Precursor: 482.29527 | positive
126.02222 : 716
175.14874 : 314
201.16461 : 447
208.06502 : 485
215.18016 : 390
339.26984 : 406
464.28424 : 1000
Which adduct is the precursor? [M+H-H2O]+
Which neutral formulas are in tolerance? C26H45NO6S (+3.6 ppm), C18H41N7O9 (+4.0 ppm), C24H47F2NO3S2 (+4.0 ppm), C29H39F2N3O2 (-5.0 ppm); 50 CHNOPSFCl formulas within 5 ppm
Formula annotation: C26H45NO6S
For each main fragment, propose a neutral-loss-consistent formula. 464.28424 C26H42NO4S+; 208.06502 C7H14NO4S+; 126.02222 C2H8NO3S+
List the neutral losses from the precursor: H2O (water) to 464.28424
Rings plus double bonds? 5
Superclass/class: Steroids and steroid derivatives / Bile acids, alcohols and derivatives
Assign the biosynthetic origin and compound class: Terpenoids; Steroids; Cholane steroids
Translate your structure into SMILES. CC(CCC(=O)NCCS(=O)(=O)O)C1CCC2C3C(O)CC4CC(O)CCC4(C)C3CCC12C
Most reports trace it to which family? Hominidae
Instrument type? Orbitrap ID-X
CE: 20% (normalized)
